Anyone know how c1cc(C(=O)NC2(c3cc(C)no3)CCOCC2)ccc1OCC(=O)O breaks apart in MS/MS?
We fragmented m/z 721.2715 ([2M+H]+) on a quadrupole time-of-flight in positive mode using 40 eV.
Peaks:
**abundant** 166.087 [C9H12NO2+],179.034 [C9H7O4+],196.060 [C9H10NO4+]
**less abundant** 196.067,361.138 [C18H21N2O6+]
**low abundance** 107.049 [C7H7O+]
